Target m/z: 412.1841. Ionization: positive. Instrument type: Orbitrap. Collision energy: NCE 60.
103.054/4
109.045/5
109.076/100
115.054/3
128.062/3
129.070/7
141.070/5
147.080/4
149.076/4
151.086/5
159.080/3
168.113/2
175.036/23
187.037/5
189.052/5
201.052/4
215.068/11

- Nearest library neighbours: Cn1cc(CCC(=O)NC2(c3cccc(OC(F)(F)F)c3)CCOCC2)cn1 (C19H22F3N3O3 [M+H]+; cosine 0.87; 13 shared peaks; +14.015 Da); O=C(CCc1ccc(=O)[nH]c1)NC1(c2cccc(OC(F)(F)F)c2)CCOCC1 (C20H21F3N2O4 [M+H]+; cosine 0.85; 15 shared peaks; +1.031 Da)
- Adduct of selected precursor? [M+H]+
- Formula: C20H24F3N3O3
- Main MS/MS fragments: 215.068 C11H10F3O+; 175.036 C8H6F3O+; 151.086 C8H11N2O+; 129.070 C10H9+; 109.076 C6H9N2+
- Interpret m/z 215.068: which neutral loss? C9H15N3O2
- Putative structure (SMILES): Cc1c(CCC(=O)NC2(c3cccc(OC(F)(F)F)c3)CCOCC2)cnn1C
- Name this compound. 3-(1,5-dimethyl-1H-pyrazol-4-yl)-N-{4-[3-(trifluoromethoxy)phenyl]oxan-4-yl}propanamide
